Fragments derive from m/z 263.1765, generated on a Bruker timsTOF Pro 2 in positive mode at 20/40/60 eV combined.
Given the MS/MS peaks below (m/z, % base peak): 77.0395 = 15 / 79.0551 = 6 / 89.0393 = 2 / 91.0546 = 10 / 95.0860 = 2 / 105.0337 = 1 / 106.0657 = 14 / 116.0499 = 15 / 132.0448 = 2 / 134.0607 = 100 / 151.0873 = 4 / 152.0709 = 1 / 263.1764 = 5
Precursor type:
[M+H]+
Formula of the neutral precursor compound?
C15H22N2O2
Note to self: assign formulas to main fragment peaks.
134.0607 C8H8NO+, 116.0499 C8H6N+, 106.0657 C7H8N+, 91.0546 C7H7+, 77.0395 C6H5+
Identify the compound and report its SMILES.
CNc1ccccc1C(=O)NC1CCOC(C)(C)C1
